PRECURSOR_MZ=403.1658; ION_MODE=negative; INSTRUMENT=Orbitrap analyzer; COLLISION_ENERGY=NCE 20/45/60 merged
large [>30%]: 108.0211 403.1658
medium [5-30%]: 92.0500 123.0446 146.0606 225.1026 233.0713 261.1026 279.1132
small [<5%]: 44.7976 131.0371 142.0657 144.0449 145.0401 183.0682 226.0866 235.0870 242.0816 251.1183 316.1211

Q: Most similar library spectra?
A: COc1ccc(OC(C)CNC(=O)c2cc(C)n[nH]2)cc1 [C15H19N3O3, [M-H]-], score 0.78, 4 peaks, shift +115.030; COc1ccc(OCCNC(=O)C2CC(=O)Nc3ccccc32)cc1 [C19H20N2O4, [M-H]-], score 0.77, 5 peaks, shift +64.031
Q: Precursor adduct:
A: [M-H]-
Q: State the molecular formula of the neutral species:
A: C24H24N2O4
Q: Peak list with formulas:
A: 279.1132 C17H15N2O2-, 123.0446 C7H7O2-, 108.0211 C6H4O2-
Q: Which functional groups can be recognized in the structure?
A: amide; methoxy; benzene ring
Q: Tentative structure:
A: COc1ccc(OC(C)C(=O)Nc2ccccc2C(=O)NCc2ccccc2)cc1
Q: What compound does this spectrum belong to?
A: N-benzyl-2-{[2-(4-methoxyphenoxy)propanoyl]amino}benzamide
